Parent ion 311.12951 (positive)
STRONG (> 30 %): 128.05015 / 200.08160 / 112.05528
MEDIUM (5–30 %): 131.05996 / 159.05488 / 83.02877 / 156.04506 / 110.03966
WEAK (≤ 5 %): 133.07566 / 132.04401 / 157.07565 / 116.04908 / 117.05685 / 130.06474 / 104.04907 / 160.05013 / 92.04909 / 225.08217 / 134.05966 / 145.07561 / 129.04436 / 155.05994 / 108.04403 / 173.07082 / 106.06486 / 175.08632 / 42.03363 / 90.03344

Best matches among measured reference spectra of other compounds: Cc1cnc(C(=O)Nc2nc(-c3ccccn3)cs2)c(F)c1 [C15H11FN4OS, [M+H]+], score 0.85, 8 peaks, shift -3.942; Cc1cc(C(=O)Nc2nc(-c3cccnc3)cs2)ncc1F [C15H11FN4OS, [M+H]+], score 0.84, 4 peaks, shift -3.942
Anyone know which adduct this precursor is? [M+H]+
Possible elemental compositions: C17H15FN4O (-2.4 ppm), C12H18N6O2S (+3.3 ppm), C9H17ClF2N8 (-3.4 ppm), C11H20ClF5N2 (-4.1 ppm), C11H20ClFN4O3 (+4.6 ppm); 20 CHNOPSFCl formulas within 5 ppm
Best-fit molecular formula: C17H15FN4O
What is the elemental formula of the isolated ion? C17H16FN4O+
Formula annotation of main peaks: 200.08160 C11H10N3O+, 157.07565 C10H9N2+, 112.05528 C6H7FN+, 110.03966 C6H5FN+
Molecular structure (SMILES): Cc1cc(NC(=O)c2ccc(F)c(C)n2)n(-c2ccccc2)n1
Which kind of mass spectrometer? Orbitrap ID-X
Which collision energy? 60% (normalized)
